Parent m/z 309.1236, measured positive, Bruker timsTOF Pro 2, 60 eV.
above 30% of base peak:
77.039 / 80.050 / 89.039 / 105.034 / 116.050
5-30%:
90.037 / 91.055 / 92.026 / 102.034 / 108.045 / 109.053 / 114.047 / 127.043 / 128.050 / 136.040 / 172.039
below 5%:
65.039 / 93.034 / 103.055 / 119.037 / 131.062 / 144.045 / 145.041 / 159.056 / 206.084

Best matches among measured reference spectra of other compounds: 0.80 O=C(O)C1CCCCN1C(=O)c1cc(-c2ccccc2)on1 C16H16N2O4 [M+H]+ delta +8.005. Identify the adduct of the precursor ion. [M+H]+. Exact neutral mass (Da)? 308.1161. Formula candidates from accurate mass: C18H16N2O3 (+0.8 ppm), C15H17FN2O4 (-3.0 ppm), C13H25ClN2S2 (+5.0 ppm), C8H17FN8O2S (-5.2 ppm); 43 CHNOPSFCl formulas within 10 ppm. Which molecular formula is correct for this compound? C18H16N2O3. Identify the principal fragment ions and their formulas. 116.050 C8H6N+, 105.034 C7H5O+, 77.039 C6H5+. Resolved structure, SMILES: CCOc1ccccc1NC(=O)c1cc(-c2ccccc2)on1. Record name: N-(2-ethoxyphenyl)-5-phenyl-1,2-oxazole-3-carboxamide.
